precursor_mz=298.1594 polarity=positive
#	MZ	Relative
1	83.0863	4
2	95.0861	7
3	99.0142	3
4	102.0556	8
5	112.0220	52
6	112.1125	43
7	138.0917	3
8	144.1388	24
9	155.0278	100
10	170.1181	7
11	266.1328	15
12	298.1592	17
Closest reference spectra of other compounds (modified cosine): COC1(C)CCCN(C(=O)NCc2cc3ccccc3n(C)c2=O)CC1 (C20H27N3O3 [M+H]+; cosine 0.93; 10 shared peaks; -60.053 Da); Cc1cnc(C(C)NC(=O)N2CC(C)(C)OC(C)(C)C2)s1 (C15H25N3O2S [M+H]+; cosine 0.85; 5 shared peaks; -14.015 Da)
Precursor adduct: [M+H]+
Elemental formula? C14H23N3O2S
What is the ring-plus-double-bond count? 5
Suggested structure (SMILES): COC1(C)CCCN(C(=O)NCCc2nccs2)CC1
MS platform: Bruker timsTOF Pro 2
Energy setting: 20/40/60 eV combined
Collision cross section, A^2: 169.7
